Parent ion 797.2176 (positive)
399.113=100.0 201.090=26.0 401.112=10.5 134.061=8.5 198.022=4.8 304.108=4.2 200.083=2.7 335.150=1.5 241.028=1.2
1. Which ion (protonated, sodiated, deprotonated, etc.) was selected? [2M+H]+
2. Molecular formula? C19H18N4O4S
3. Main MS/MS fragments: 198.022 C8H8NO3S+; 134.061 C8H8NO+
4. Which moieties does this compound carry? amide; sulfonamide; benzene ring
5. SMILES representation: CNC(=O)c1ccc(S(=O)(=O)Nc2nnc(-c3ccc4c(c3)CCC4)o2)cc1
6. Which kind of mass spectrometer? Bruker timsTOF Pro 2
7. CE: 20/40/60 eV combined
8. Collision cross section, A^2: 282.9
